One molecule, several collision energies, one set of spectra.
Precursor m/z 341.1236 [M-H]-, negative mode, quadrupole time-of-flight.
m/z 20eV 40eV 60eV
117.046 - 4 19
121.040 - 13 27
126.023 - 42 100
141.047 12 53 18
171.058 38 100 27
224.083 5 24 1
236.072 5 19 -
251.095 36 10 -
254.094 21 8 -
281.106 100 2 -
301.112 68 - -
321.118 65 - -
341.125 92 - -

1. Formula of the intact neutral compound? C15H17F3N4O2
2. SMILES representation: O=C(NCc1nc2ccccc2[nH]1)C1COCCN1CC(F)(F)F
